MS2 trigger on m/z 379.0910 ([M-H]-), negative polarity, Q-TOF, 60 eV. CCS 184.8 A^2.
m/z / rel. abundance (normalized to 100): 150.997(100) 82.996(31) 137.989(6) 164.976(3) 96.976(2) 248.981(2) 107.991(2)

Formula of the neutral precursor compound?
C16H20N4O3S2
Propose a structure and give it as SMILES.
CCCNC(=O)CN(C)C(=O)Cc1csc(NC(=O)c2cccs2)n1
Which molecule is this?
N-[4-({methyl[(propylcarbamoyl)methyl]carbamoyl}methyl)-1,3-thiazol-2-yl]thiophene-2-carboxamide
